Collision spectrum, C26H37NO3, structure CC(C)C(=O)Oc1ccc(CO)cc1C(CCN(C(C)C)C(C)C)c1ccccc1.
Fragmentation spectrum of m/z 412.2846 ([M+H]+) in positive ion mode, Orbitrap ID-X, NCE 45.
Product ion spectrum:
72.0806[6%] C4H10N+,
195.0807[11%] C14H11O+,
213.0915[12%] C14H13O2+,
222.1283[14%],
223.1123[100%] C16H15O+,
264.1753[14%] C19H22N+,
300.1970[11%] C19H26NO2+,
370.2390[6%] C23H32NO3+
